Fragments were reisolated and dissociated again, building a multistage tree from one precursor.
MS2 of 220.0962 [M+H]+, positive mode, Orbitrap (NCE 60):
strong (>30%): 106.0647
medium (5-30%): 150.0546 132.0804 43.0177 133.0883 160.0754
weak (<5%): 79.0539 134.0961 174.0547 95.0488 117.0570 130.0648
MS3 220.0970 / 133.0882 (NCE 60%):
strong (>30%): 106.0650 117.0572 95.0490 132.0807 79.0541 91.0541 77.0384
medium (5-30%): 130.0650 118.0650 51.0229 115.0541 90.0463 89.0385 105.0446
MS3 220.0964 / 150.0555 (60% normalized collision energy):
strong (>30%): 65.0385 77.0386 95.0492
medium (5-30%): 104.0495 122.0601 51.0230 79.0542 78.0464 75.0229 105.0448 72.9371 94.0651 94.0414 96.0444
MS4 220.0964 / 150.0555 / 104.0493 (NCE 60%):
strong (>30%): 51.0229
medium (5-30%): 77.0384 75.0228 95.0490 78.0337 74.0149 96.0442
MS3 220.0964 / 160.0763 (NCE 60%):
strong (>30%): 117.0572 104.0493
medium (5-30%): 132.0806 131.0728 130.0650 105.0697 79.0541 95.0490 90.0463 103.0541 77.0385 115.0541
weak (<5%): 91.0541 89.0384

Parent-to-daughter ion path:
C12H14NO3+, minus C3H3O3 gives C9H11N+
C12H14NO3+, minus C4H6O gives C8H8NO2+, minus CH2O2 gives C7H6N+
C12H14NO3+, minus C2H4O2 gives C10H10NO+
From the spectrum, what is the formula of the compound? C12H13NO3
Annotation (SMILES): CC(=O)N1CCCc2cc(C(=O)O)ccc21
Structure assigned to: 1-acetyl-1,2,3,4-tetrahydroquinoline-6-carboxylic acid
